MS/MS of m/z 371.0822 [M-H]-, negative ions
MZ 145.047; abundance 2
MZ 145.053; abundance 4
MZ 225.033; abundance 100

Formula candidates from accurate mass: C17H16N4O4S (+0.7 ppm), C20H13ClN6 (+1.2 ppm), C11H19Cl2F5N4 (-3.3 ppm), C12H22ClF4O4P (+3.9 ppm), C16H21ClN2O4S (-4.2 ppm); 147 CHNOPSFCl formulas within 10 ppm
What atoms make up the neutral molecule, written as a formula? C17H16N4O4S
Assign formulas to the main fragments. 225.033 C9H9N2O3S-
The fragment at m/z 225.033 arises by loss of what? C8H6N2O
Deduced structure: CNS(=O)(=O)c1ccc(CNC(=O)c2cc(-c3ccccn3)no2)cc1
Instrument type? Bruker timsTOF Pro 2
CE: 20/40/60 eV combined
CCS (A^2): 197.9
